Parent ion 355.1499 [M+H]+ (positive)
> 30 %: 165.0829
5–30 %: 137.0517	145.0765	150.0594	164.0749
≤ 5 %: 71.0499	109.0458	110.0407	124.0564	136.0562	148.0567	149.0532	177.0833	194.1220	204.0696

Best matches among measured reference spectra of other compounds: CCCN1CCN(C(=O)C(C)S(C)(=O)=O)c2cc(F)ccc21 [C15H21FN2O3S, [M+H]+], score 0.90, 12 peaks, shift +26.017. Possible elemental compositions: C17H23FN2O3S (+3.6 ppm), C16H22F4O4 (-7.9 ppm), C10H20F2N8O2S (+8.0 ppm); 75 CHNOPSFCl formulas within 10 ppm. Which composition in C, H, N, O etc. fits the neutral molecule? C17H23FN2O3S. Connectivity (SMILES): CCCN1CCN(C(=O)C2(S(C)(=O)=O)CCC2)c2cc(F)ccc21. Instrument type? Bruker timsTOF Pro 2. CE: 60 eV. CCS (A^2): 176.1.
